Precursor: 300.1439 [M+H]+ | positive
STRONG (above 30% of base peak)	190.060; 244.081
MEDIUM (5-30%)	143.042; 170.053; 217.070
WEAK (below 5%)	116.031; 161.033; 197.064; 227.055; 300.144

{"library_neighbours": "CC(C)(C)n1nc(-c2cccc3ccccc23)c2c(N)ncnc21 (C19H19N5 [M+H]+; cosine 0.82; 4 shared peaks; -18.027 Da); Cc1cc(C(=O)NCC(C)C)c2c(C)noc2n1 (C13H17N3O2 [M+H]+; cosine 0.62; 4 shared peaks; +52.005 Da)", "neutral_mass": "299.1358", "formula": "C13H16F3N5", "fragments": "244.081 C9H9F3N5+, 161.033 C6H4F3N2+, 143.042 C6H5F2N2+", "neutral_losses": "C4H8 (butene) to 244.081", "smiles": "n1c(C(F)(F)F)cc(C)nc1Nc1cnn(C(C)(C)C)c1", "instrument": "Bruker timsTOF Pro 2", "collision_energy": "20/40/60 eV combined", "ccs": "168.9"}
